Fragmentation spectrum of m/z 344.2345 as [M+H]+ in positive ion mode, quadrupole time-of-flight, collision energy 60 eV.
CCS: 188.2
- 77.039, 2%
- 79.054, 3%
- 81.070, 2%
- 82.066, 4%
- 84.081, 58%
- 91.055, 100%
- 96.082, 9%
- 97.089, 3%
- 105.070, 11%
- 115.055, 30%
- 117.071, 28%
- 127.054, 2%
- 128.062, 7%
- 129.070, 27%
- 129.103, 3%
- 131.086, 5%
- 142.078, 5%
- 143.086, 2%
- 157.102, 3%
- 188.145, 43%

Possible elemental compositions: C17H30FN3O3 (+0.3 ppm), C15H32F3N3S (+0.9 ppm), C10H30FN9OS (-1.7 ppm), C14H31F2N3O4 (-3.0 ppm), C20H29N3O2 (+3.6 ppm); 19 CHNOPSFCl formulas within 10 ppm
Give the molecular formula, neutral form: C20H29N3O2
What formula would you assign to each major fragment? 188.145 C13H18N+, 117.071 C9H9+, 115.055 C9H7+, 91.055 C7H7+, 84.081 C5H10N+
SMILES: O=C(CN1CCCCC1Cc1ccccc1)NCC(=O)N1CCCC1
